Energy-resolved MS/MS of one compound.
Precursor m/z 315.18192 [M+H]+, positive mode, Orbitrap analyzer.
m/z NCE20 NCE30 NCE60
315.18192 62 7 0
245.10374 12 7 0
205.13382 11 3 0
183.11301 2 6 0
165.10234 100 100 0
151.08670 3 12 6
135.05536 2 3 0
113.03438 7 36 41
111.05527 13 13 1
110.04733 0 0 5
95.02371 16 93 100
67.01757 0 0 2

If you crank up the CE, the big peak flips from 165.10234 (C9H13N2O+) to 95.02371 (C4H3N2O+).
FORMULA: C17H22N4O2
SMILES: CCC(CC)n1nccc1C(=O)N1CC(C)Oc2ncccc21
